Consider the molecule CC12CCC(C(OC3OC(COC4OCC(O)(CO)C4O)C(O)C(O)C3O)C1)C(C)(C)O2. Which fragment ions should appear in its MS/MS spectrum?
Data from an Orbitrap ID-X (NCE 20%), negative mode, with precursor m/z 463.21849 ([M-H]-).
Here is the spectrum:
[(44.99783 20) [CHO2-] / (293.08676 18) [C11H17O9-] / (331.17383 39) [C16H27O7-] / (463.21664 100) [C21H35O11-]]
